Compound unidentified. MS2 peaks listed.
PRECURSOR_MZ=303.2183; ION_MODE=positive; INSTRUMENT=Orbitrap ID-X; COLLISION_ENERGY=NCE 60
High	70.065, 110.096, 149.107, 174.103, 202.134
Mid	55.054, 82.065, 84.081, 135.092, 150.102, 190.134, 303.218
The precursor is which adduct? [M+H]+
Which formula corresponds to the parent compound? C17H26N4O
Top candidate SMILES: c12ncnc(NC3CCN(C4CCOCC4)C3)c1CCCC2
